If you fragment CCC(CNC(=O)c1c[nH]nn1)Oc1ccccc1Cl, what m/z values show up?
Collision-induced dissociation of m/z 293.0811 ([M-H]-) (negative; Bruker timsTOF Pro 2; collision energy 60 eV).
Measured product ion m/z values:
91.0191; 4 C6H3O-
93.0209; 40 C3HN4-
107.0367; 22 C4H3N4-
126.9960; 100 C6H4ClO-
165.0772; 2 C7H9N4O-
Ion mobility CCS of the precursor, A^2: 173.1
